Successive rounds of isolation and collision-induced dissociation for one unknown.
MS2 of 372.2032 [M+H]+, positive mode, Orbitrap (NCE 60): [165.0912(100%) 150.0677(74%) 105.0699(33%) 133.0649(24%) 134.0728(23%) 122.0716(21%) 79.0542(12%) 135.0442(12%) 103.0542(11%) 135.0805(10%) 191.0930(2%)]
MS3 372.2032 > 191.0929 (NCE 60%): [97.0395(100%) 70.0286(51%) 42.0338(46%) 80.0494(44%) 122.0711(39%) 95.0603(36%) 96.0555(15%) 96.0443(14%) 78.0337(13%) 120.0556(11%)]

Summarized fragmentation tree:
C19H26N5O3+ -(C10H15NO2)-> C9H11N4O+
Formula: C19H25N5O3
Smiles: COc1ccc(C(C)NC(=O)N2CCN(c3ncccn3)CC2)cc1OC
